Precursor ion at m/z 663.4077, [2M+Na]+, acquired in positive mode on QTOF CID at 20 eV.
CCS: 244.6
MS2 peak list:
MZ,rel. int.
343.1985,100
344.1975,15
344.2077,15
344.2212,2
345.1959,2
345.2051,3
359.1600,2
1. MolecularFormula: C18H28N2O3
